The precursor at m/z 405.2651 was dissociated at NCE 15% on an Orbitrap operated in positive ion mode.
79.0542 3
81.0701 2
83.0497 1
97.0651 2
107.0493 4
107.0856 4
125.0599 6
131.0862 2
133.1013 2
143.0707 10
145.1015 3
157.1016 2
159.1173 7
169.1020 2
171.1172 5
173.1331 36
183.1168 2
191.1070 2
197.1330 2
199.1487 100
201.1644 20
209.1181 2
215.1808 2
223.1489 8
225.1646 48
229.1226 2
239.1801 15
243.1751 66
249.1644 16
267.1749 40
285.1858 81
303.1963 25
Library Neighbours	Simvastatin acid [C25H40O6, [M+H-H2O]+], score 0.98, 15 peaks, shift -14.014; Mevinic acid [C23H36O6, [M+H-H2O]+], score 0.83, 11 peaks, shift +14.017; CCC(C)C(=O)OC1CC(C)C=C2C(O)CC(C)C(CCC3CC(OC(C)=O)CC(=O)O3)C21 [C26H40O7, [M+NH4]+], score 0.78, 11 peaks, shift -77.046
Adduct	[M+H]+
Formula	C24H36O5
Fragments	285.1858 C19H25O2+; 243.1751 C17H23O+; 199.1487 C15H19+
Class	Lactones / Delta valerolactones
Np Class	Polyketides; Cyclic polyketides
Name	lovastatin
Smiles	CCC(C)C(=O)OC1CC(C)C=C2C=CC(C)C(CCC3CC(O)CC(=O)O3)C21
